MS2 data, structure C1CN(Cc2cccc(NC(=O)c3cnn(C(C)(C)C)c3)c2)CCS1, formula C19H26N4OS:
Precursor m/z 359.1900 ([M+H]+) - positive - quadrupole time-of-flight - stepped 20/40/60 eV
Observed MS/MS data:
ms2 = [(77.0388, 5), (95.0242, 6), (104.0498, 6), (132.0449, 100), (200.0824, 24), (256.1448, 17), (303.1276, 4), (359.1906, 53)]
CCS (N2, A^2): 199.8
